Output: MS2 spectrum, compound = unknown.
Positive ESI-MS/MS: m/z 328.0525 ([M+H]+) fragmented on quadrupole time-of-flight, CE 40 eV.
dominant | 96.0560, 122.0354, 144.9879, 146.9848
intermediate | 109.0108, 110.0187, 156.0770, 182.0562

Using [M+H]+, the arithmetic 328.0525 - 1.0073 gives 327.0452 Da for M.
94 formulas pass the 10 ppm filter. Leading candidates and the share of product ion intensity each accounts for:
C8H11F2N5O5S +1.0 ppm, 100%
C10H17NO7S2 +1.8 ppm, 100%
C11H13N5O3S2 -2.3 ppm, 100%
C13H14ClN3O3S +2.4 ppm, 100%
Fragment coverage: C13H14ClN3O3S equals C10H17NO7S2. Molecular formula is C13H14ClN3O3S (+2.4 ppm, RDBE 8).
Annotated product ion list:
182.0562 C7H8N3O3+, loss of C6H7ClS
156.0770 C6H10N3O2+, loss of C7H5ClOS
144.9879 C6H6ClS+, loss of C7H9N3O3
122.0354 C5H4N3O+, loss of C8H11ClO2S
110.0187 C6H6S+, loss of C7H9ClN3O3
109.0108 C6H5S+, loss of C7H10ClN3O3
96.0560 C4H6N3+, loss of C9H9ClO3S
Bond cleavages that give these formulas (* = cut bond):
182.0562 *C(=O)Nc1ccn(CC(=O)OC)n1
156.0770 *Nc1ccn(CC(=O)OC)n1
144.9879 *C(C)c1ccc(Cl)s1
110.0187 *c1ccc(C(*)C)s1
The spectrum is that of methyl 2-{3-[2-(5-chlorothiophen-2-yl)propanamido]-1H-pyrazol-1-yl}acetate, C13H14ClN3O3S, SMILES COC(=O)Cn1ccc(NC(=O)C(C)c2ccc(Cl)s2)n1.
